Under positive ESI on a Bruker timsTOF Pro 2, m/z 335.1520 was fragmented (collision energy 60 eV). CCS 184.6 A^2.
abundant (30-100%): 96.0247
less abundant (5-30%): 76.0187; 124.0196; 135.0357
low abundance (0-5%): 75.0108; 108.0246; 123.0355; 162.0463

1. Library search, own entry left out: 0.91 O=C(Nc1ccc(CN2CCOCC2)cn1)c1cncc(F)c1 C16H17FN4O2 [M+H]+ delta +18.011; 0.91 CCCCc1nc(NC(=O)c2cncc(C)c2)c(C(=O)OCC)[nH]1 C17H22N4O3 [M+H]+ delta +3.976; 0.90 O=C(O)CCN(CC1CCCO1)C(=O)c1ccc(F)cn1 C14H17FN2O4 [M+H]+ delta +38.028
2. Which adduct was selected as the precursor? [M+H]+
3. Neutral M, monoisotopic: 334.1441
4. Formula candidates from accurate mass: C17H23N2O3P (+0.3 ppm), C16H19FN4O3 (+1.8 ppm), C24H18N2 (-6.8 ppm), C11H22N6O4S (+7.2 ppm), C13H23FN4O3S (-8.3 ppm); 56 CHNOPSFCl formulas within 10 ppm
5. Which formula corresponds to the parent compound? C16H19FN4O3
6. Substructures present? ester, amide, pyridine, imidazole, aryl fluoride
7. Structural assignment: c1(C(=O)Nc2nc(CCCC)[nH]c2C(=O)OCC)cncc(F)c1
8. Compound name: ethyl 2-butyl-4-(5-fluoropyridine-3-amido)-1H-imidazole-5-carboxylate
